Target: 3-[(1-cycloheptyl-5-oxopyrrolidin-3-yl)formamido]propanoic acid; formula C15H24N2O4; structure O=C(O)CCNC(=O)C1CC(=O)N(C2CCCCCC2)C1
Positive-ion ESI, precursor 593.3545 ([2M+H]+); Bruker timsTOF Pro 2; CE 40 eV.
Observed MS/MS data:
mz,intensity,formula
126.1278,3,C8H16N+
154.0514,11,C7H8NO3+
154.0552,2,
183.0767,20,
201.0876,88,
208.1365,2,C12H18NO2+
297.1810,100,
CCS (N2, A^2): 238.6
